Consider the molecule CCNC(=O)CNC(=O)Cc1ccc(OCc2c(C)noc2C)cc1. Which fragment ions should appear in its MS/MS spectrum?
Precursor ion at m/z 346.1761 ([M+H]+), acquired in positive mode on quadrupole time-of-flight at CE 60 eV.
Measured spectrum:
-----
110.0608 : 100;
107.0495 : 94;
68.0501 : 38;
82.0656 : 25;
103.0870 : 25;
133.0289 : 12;
77.0394 : 12;
106.0406 : 9;
134.0371 : 6;
96.0453 : 3;
244.0984 : 3;
79.0546 : 2
-----
